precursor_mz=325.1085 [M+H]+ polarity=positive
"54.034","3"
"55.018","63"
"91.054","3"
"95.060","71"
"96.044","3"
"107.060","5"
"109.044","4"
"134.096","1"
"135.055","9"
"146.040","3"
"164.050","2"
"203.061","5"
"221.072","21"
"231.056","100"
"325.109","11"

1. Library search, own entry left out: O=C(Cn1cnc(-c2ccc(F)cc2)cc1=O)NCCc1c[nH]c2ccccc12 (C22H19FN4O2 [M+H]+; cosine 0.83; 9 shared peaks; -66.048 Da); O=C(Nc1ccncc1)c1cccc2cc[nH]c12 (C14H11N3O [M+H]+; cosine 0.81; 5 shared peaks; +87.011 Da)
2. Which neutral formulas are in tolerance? C12H21F5S2 (+2.3 ppm), C12H16N6O3S (+2.4 ppm), C10H21N4O4PS (-2.7 ppm), C17H13FN4O2 (-3.2 ppm), C18H17N2O2P (-4.8 ppm); 35 CHNOPSFCl formulas within 5 ppm
3. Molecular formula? C17H13FN4O2
4. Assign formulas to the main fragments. 231.056 C12H8FN2O2+; 203.061 C11H8FN2O+; 135.055 C7H7N2O+; 107.060 C6H7N2+; 95.060 C5H7N2+
5. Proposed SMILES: O=C(Cn1cnc(-c2ccc(F)cc2)cc1=O)Nc1ccccn1
6. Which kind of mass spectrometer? Orbitrap ID-X
7. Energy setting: merged NCE 20/30/60
